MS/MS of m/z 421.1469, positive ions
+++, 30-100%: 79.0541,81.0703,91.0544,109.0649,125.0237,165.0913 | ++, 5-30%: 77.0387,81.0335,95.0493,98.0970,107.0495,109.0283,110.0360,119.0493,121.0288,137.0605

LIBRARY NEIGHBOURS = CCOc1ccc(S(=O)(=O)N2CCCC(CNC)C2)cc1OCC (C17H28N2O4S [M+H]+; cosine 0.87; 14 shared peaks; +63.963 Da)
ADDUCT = [M+H]+
NEUTRAL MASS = 420.1389
FORMULA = C17H28N2O6S2
FRAGMENTS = 165.0913 C10H13O2+, 137.0605 C8H9O2+, 109.0649 C7H9O+, 98.0970 C6H12N+, 91.0544 C7H7+, 81.0703 C6H9+, 79.0541 C6H7+, 77.0387 C6H5+
SMILES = CS(=O)(=O)NC1CCCCC1NS(=O)(=O)c1ccc(OCC)c(OCC)c1
INSTRUMENT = Bruker timsTOF Pro 2
COLLISION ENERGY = 60 eV
CCS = 206.2
